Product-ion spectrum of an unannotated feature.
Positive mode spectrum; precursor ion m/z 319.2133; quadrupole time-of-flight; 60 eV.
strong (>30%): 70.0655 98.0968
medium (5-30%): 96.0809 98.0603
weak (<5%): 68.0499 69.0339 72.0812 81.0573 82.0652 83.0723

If [M+H]+ is correct, the neutral compound is 319.2133 - 1.0073 = 318.2060 Da.
Elemental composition C17H26N4O2 (+1.4 ppm, RDBE 7), picked from 15 formulas within 10 ppm.
Consistent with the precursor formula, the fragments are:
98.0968 C6H12N+, loss of C11H15N3O2
98.0603 C5H8NO+, loss of C12H19N3O
96.0809 C6H10N+, loss of C11H17N3O2
70.0655 C4H8N+, loss of C13H19N3O2
Possible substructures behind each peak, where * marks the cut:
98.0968 *C1CCCN(C)C1
96.0809 *C1CCCN(C)C1
This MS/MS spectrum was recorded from CN1CCCC(N2CCN(C(=O)c3ocnc3C3CC3)CC2)C1, which has the formula C17H26N4O2.
